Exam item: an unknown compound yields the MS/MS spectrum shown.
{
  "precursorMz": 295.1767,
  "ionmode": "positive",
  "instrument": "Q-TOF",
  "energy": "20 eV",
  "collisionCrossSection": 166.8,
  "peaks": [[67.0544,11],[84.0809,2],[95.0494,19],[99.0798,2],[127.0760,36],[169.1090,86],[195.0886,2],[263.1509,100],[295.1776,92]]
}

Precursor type [M+H]+; M(neutral) = 295.1767 - 1.0073 = 294.1694 Da.
Of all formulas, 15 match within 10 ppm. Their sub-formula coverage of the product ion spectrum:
C14H22N4O3 +0.8 ppm, 100%
C11H23FN4O4 -3.1 ppm, 93%
C8H23N8O2P +4.3 ppm, 99%
C12H27N2O4P -4.8 ppm, 93%
Fragments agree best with C14H22N4O3, which has 6 rings plus double bonds and a +0.8 ppm error.
Product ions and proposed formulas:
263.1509 C13H19N4O2+, loss of methanol (CH4O)
169.1090 C7H13N4O+, loss of C7H10O2
127.0760 C7H11O2+, loss of C7H12N4O
95.0494 C6H7O+, loss of C8H16N4O2
67.0544 C5H7+, loss of C9H16N4O3
For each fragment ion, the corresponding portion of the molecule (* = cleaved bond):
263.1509 *C1CCC(C(=O)N2CCC(n3cn[nH]c3=O)CC2)C1
169.1090 *N1CCC(n2cn[nH]c2=O)CC1
127.0760 *C(=O)C1CCC(OC)C1
95.0494 *C(=O)C1CCC(*)C1
Structure: COC1CCC(C(=O)N2CCC(n3cn[nH]c3=O)CC2)C1 (C14H22N4O3).
